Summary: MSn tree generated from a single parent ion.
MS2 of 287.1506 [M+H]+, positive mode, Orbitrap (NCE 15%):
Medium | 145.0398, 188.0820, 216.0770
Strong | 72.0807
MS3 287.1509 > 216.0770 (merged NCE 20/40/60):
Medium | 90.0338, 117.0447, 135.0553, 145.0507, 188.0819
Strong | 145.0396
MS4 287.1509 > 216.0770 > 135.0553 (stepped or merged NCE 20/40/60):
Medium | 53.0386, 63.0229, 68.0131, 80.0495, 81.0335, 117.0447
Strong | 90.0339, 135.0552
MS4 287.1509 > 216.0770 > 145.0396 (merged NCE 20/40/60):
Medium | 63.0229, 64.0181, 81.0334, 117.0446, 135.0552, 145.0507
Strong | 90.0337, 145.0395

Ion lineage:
C15H19N4O2+ -(C4H9N)-> C11H10N3O2+ -(C4H3NO)-> C7H7N2O+
C15H19N4O2+ -(C4H9N)-> C11H10N3O2+ -(C3H5NO)-> C8H5N2O+
Question: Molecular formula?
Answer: C15H18N4O2
Question: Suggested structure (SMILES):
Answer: CC(NC(=O)c1ccc2cn[nH]c2c1)C(=O)N1CCCC1
